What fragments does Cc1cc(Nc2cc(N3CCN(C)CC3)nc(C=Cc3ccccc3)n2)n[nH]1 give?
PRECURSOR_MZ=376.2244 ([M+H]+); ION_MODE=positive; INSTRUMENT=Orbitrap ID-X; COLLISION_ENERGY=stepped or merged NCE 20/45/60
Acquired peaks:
# Strong (above 30% of base peak)
190.1089 319.1666 376.2246
# Medium (5-30%)
44.0496 84.0808 122.0713 130.0652 136.0870 147.0666 149.0823 173.0824 239.1294 305.1514 345.1818
# Weak (below 5%)
42.0339 58.0652 110.0711 134.0715 216.1246 293.1514
